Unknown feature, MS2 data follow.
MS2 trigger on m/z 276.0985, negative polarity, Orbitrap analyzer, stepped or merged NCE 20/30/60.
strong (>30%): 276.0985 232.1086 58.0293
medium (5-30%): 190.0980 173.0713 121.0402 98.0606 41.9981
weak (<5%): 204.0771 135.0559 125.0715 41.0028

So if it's [M-H]-, the molecule itself is 276.0985 + 1.0073 = 277.1058 Da.
Filtering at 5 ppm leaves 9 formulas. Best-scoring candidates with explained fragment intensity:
C11H17F2N3OS -0.9 ppm, 70%
C8H16ClN7O2 +1.4 ppm, 71%
C13H15N3O4 -1.7 ppm, 100%
Best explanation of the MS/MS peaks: C13H15N3O4 (-1.7 ppm, RDBE 8).
Fragment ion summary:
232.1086 C12H14N3O2-, loss of carbon dioxide (CO2)
190.0980 C10H12N3O-, loss of C3H2O3
173.0713 C10H9N2O-, loss of C3H5NO3
121.0402 C6H5N2O-, loss of C7H9NO3
98.0606 C5H8NO-, loss of C8H6N2O3
58.0293 C2H4NO-, loss of C11H10N2O3
41.9981 CNO-, loss of C12H14N2O3; cyanate
Structural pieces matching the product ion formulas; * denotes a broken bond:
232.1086 *c1ccc(C(=O)N2CCC(NC(C)=O)C2)cn1
190.0980 *NC1CCN(C(=O)c2ccc(*)nc2)C1
173.0713 *c1ccc(C(=O)N2CCC(*)C2)cn1
58.0293 *NC(C)=O
Candidate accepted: CC(=O)NC1CCN(C(=O)c2ccc(C(=O)O)nc2)C1, C13H15N3O4.
